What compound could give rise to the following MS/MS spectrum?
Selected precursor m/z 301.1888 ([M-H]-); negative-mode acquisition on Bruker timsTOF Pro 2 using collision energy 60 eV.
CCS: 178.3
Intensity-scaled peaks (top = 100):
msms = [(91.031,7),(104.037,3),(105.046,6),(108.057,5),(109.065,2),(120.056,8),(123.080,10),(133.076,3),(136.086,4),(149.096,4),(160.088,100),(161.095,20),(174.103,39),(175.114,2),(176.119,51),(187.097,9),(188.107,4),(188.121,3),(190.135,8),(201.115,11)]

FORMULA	C14H22N8
SMILES	CC(C)c1n[nH]c(C2CN(c3nnnn3C)CC2C2CC2)n1
